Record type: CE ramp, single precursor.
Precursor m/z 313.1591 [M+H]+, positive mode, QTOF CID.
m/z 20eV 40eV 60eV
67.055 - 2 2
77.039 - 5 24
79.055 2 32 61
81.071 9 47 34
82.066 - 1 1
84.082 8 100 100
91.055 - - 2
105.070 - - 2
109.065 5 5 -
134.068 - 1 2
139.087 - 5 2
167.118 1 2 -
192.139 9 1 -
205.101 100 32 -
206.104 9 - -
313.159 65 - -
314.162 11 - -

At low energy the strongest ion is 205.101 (C8H17N2O2S+), but at high energy 84.082 (C5H10N+) outgrows it.
Formula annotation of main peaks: 205.101 C8H17N2O2S+; 84.082 C5H10N+; 81.071 C6H9+; 79.055 C6H7+; 77.039 C6H5+
Which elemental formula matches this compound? C15H24N2O3S
Can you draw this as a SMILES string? O=C(C1CC1C1CC1)N1CCCC(N2CCCS2(=O)=O)C1
